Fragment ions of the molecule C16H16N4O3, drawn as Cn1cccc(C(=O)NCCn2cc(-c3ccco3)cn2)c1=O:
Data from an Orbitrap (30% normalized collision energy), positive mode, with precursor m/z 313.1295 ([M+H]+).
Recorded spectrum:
peaks <- data.frame(productMz = c(135.055, 151.086, 154.049, 179.081),
  ab = c(3, 7, 8, 100),
  annotation = c("C7H7N2O+", "C8H11N2O+", NA, "C9H11N2O2+"))
